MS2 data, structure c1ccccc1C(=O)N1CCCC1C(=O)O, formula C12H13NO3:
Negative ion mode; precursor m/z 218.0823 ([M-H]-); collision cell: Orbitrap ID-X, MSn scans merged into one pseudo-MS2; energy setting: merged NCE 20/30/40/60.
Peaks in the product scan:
INTENSE [above 30% of base peak]: 144.045 [C9H6NO-], 146.061 [C9H8NO-], 174.092 [C11H12NO-], 218.081 [C12H12NO3-]
MODERATE [5-30%]: 40.019 [C2H2N-], 41.003 [C2HO-], 41.998 [CNO-], 43.019 [C2H3O-], 96.045 [C5H6NO-], 119.050 [C8H7O-], 172.076 [C11H10NO-]
FAINT [below 5%]: 60.993, 66.034 [C4H4N-], 69.034 [C4H5O-], 118.066 [C8H8N-], 156.081 [C11H10N-], 160.076 [C10H10NO-]
